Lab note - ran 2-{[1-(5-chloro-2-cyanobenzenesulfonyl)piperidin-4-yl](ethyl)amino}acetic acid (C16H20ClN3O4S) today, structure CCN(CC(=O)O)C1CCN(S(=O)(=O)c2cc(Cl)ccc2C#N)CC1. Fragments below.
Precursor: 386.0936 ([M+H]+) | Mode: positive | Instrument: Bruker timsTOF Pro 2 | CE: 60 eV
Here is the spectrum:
135.9952(100) <C7H3ClN+>|164.0016(68)|199.9569(24) <C7H3ClNO2S+>|100.0185(22) <C7H2N+>|82.0656(21) <C5H8N+>
83.0733(17) <C5H9N+>|68.0503(6) <C4H6N+>
CCS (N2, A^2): 188.6
